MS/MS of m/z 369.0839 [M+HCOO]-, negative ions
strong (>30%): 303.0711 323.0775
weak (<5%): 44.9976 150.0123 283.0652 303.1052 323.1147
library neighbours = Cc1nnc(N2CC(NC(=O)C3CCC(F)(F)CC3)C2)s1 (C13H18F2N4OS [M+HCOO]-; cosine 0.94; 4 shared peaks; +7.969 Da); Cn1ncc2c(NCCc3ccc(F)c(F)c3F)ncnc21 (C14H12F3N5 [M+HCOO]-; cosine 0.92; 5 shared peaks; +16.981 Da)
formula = C14H14F2N4OS
fragments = 323.0775 C14H13F2N4OS-; 303.0711 C14H12FN4OS-
neutral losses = CH2O2 (formic acid from the adduct) to 323.0775
groups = amide; thiophene; pyrimidine
smiles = O=C(NC1CN(c2ncnc3ccsc23)C1)C1CC(F)(F)C1
instrument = Orbitrap ID-X
collision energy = NCE 20
